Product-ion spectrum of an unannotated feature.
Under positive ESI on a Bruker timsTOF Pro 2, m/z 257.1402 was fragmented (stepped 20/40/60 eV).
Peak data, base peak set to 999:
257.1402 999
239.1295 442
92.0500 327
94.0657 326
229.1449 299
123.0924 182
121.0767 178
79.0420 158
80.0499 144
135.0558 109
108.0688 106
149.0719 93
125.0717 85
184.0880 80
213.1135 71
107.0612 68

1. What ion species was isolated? [M+H]+
2. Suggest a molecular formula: C14H16N4O
3. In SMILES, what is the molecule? Cc1ccc(NC(=O)c2ccnc(N(C)C)c2)nc1
